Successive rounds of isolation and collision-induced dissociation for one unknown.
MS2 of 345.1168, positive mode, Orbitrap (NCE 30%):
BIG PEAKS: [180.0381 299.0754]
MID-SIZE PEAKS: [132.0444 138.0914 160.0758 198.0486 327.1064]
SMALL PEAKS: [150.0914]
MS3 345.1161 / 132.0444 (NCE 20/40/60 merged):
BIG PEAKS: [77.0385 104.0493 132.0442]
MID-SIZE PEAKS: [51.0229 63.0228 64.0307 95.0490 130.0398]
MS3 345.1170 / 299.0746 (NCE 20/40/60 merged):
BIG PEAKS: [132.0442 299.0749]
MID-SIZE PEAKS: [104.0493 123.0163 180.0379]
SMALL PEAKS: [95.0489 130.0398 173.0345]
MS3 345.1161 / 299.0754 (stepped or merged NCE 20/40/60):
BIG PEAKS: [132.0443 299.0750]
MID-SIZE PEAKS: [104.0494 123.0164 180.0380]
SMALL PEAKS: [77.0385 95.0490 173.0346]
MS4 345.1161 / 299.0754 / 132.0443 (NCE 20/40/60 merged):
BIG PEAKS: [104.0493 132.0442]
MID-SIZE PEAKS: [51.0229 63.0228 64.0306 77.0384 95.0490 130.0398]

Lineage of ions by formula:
C14H16F3N4O3+, minus C6H10F3N3O2 gives C8H6NO+
C14H16F3N4O3+, minus C2H6O gives C12H10F3N4O2+, minus C4H4F3N3O gives C8H6NO+
Adduct: [M+H]+
Formula: C14H15F3N4O3
Smiles: CCOc1ccccc1NC(=O)Cn1nc(C(F)(F)F)n(C)c1=O
